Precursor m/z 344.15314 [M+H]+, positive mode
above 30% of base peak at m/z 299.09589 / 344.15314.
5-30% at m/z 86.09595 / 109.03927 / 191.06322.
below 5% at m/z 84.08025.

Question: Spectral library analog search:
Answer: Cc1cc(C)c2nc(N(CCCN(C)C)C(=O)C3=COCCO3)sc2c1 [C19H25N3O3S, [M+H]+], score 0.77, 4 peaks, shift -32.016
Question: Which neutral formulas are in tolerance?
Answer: C17H21N5OS (-2.4 ppm), C12H24F2N3O4P (-4.0 ppm), C17H18FN5O2 (+4.1 ppm); 24 CHNOPSFCl formulas within 5 ppm
Question: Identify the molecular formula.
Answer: C17H21N5OS
Question: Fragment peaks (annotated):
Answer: 299.09589 C15H15N4OS+; 191.06322 C10H11N2S+; 109.03927 C5H5N2O+; 86.09595 C5H12N+
Question: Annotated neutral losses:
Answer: C2H7N (dimethylamine or ethylamine) to 299.09589
Question: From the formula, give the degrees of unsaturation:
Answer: 10
Question: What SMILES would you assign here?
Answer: s1c(N(CCCN(C)C)C(=O)c2ccn(C)n2)nc2ccccc12
Question: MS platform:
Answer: Orbitrap ID-X
Question: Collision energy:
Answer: NCE 20
